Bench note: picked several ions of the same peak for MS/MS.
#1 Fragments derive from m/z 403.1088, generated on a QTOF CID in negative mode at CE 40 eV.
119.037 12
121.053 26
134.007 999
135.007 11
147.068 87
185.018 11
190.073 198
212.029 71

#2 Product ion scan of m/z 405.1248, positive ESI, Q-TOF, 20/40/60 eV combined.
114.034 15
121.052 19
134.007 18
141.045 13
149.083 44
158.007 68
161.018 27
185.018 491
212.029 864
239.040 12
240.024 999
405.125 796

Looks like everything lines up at 404.1161 from 403.1088 as [M-H]-, 404.1175 from 405.1248 as [M+H]+ neutral.
Q: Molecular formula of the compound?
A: C19H16N8OS
Q: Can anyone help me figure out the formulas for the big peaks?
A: from the [M-H]- precursor, 212.029 C11H6N3S-; 190.073 C8H8N5O-; 147.068 C7H7N4-; 134.007 C7H4NS-
Q: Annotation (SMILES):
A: C(#N)c1c(CCCNC(=O)c2nccnc2-c2nc3ccccc3s2)n[nH]c1N
Q: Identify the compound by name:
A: N-[3-(5-amino-4-cyano-1H-pyrazol-3-yl)propyl]-3-(1,3-benzothiazol-2-yl)pyrazine-2-carboxamide
